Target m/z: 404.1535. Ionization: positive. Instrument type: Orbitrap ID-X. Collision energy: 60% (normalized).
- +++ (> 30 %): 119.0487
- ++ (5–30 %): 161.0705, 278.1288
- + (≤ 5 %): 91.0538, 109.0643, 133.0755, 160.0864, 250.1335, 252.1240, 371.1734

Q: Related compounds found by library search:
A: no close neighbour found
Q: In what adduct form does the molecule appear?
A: [M+H]+
Q: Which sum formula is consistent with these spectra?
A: C22H21N5OS
Q: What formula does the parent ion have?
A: C22H22N5OS+
Q: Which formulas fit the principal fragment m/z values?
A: 278.1288 C17H16N3O+; 250.1335 C16H16N3+; 119.0487 C8H7O+
Q: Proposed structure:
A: Cc1ccc(C(=O)Nc2ccc3c(c2)nc(CSc2nccc(C)n2)n3C)cc1
